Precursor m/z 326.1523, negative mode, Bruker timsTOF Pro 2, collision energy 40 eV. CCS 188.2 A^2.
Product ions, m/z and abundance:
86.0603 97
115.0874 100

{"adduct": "[M+HCOO]-", "candidate_formulas": "C14H20FN3O2 (+0.5 ppm), C15H24NO2P (-1.3 ppm), C12H25FNO3P (-5.4 ppm), C13H25ClFNO2 (-6.0 ppm), C12H19F4N3 (+9.2 ppm); 13 CHNOPSFCl formulas within 10 ppm", "formula": "C14H20FN3O2", "smiles": "C(NC(=O)NCCc1ccc(F)cc1)C(C)(C)C(N)=O"}
